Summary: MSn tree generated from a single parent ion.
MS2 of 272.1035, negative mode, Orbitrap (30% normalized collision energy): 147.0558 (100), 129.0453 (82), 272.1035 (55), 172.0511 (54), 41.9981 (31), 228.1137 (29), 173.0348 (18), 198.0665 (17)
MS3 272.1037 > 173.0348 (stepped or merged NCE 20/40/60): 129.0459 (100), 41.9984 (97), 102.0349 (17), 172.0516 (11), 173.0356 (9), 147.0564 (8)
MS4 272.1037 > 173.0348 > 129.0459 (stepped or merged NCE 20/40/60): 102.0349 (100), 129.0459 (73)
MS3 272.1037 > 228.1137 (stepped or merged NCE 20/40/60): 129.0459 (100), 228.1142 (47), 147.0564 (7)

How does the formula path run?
C14H14N3O3- -(CO2)-> C13H14N3O-
1. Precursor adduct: [M-H]-
2. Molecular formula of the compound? C14H15N3O3
3. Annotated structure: O=C(O)CCCCNC(=O)c1ccc2nccnc2c1
